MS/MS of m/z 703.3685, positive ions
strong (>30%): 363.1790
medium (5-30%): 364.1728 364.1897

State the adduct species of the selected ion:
[2M+Na]+
Monoisotopic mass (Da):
340.1899
Assigned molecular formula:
C19H24N4O2
Which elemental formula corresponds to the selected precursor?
C38H48N8NaO4+
Label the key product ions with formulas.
363.1790 C19H24N4NaO2+
Which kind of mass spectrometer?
Bruker timsTOF Pro 2
Energy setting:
20/40/60 eV combined
CCS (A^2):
284.7
